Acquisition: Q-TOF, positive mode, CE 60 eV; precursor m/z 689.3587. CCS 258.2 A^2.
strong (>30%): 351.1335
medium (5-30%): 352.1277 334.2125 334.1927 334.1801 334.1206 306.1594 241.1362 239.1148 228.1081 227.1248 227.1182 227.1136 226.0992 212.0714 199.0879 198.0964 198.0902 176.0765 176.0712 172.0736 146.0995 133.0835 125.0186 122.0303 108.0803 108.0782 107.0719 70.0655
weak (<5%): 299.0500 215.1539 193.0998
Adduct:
[2M+Na]+
Mass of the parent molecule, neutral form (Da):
333.1841
What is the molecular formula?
C21H23N3O
What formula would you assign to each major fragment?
306.1594 C19H20N3O+; 227.1182 C14H15N2O+; 227.1136 C12H16N2NaO+; 108.0803 C7H10N+; 70.0655 C4H8N+
Signature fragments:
70.0655 = pyrrolinium (proline/pyrrolidine immonium)
Annotated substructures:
amide; aniline nitrogen; nitrile; benzene ring; pyrrolidine
Which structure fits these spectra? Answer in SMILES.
CN(c1ccccc1)C1CCN(C(=O)CCc2ccc(C#N)cc2)C1
Give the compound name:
4-(3-{3-[methyl(phenyl)amino]pyrrolidin-1-yl}-3-oxopropyl)benzonitrile
